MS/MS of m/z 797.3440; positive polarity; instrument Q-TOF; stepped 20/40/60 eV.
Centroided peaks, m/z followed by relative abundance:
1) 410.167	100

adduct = [2M+Na]+
formula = C18H24F3N3O3
precursor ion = C36H48F6N6NaO6+
